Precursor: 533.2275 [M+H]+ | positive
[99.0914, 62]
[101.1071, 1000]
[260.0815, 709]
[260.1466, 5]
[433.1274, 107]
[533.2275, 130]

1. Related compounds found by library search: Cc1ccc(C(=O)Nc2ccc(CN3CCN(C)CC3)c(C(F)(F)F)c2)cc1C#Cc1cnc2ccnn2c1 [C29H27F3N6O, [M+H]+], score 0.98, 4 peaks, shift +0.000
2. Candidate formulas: C29H27F3N6O (+0.7 ppm), C16H37N8O8PS (+1.8 ppm), C23H29F5N6O3 (-3.6 ppm); 204 CHNOPSFCl formulas within 5 ppm
3. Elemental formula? C29H27F3N6O
4. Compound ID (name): Ponatinib
5. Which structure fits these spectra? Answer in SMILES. Cc1ccc(C(=O)Nc2ccc(CN3CCN(C)CC3)c(C(F)(F)F)c2)cc1C#Cc1cnc2cccnn12
6. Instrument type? Orbitrap ID-X
7. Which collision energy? 20% (normalized)
